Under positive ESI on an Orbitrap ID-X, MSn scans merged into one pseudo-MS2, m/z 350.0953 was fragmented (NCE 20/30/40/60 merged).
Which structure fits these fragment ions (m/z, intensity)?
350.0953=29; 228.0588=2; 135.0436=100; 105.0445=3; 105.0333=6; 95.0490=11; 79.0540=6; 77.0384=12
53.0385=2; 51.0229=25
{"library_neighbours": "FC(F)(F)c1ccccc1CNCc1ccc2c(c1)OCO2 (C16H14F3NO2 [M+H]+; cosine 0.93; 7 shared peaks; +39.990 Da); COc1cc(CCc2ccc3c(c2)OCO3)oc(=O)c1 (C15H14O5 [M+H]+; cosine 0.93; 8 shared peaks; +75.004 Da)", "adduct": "[M+H]+", "formula": "C19H15N3O2S", "fragments": "135.0436 C8H7O2+; 95.0490 C6H7O+; 77.0384 C6H5+", "diagnostic_ions": "135.0436 = methylenedioxybenzyl or methoxybenzoyl; 77.0384 = phenyl", "rdbe": "14", "smiles": "Cc1cc2nnc(SCc3ccc4c(c3)OCO4)n2c2ccccc12"}
